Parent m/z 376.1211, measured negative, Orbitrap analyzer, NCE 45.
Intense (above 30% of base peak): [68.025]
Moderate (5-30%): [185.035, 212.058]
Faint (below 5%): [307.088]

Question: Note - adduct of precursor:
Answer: [M-H]-
Question: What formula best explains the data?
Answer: C20H16FN5O2
Question: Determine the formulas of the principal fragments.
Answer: 185.035 C10H5N2O2-; 68.025 C2H2N3-
Question: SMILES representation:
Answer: O=C(CCn1ccnn1)Nc1ccc(Oc2ccc(F)cc2)c2ccncc12
